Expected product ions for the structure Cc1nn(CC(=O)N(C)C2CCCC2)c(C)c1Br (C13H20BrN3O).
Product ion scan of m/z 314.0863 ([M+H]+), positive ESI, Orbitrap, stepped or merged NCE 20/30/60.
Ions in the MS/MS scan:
+++ over 30%: m/z 314.0866 246.0238 186.9866
++ 5 to 30%: m/z 159.9756 145.9599 108.0681 107.0603 81.0572 79.0541 69.0698 44.0495
+ up to 5%: m/z 174.9868 140.1071 112.1121 109.0760 95.0490 80.0619 80.0494 42.0338 41.0386
